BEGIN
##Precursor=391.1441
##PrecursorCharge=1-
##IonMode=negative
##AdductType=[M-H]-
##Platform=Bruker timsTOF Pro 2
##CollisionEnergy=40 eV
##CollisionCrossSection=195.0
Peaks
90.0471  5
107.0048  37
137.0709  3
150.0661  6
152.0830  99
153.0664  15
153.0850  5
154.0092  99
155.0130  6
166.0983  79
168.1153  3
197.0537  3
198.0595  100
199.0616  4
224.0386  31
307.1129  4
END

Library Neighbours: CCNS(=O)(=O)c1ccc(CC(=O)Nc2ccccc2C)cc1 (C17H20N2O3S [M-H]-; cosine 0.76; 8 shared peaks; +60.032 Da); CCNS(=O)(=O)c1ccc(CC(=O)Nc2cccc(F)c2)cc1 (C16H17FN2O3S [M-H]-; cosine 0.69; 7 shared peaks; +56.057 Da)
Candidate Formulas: C18H24N4O4S (-1.1 ppm), C13H28O13 (-4.1 ppm), C20H28Cl2F2O (+7.3 ppm); 131 CHNOPSFCl formulas within 10 ppm
Formula: C18H24N4O4S
Groups: amide, sulfonamide, benzene ring, piperidine
Smiles: CCNS(=O)(=O)c1ccc(CC(=O)N2CCCC(c3nc(C)no3)C2)cc1
